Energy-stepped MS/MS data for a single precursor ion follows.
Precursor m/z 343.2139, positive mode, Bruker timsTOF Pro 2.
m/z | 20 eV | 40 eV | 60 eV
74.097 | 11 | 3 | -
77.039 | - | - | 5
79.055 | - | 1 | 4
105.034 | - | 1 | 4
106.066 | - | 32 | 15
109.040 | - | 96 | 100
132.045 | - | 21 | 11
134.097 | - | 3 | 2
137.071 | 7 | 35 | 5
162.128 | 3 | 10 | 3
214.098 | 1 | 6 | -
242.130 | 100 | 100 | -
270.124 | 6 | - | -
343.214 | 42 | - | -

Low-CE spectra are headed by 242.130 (C14H16N3O+); high-CE spectra are headed by 109.040 (C5H5N2O+).
ADDUCT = [M+H]+
FRAGMENTS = 242.130 C14H16N3O+; 137.071 C7H9N2O+; 132.045 C8H6NO+; 109.040 C5H5N2O+; 106.066 C7H8N+; 74.097 C4H12N+
FORMULA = C19H26N4O2
SMILES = CCN(CC)C(=O)C(NC(=O)c1cc(C)nn1CC)c1ccccc1
NAME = N,N-diethyl-2-[(1-ethyl-3-methyl-1H-pyrazol-5-yl)formamido]-2-phenylacetamide
